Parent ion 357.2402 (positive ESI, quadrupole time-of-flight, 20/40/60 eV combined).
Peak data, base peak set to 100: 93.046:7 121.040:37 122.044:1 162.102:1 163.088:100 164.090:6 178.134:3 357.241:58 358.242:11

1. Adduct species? [M+H]+
2. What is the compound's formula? C19H28N6O
3. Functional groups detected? amide; aniline nitrogen; pyridine; piperidine; pyrazole
4. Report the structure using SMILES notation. Cc1cc(N2CCCC(NC(=O)c3ccc(NC(C)C)nc3)C2)n(C)n1
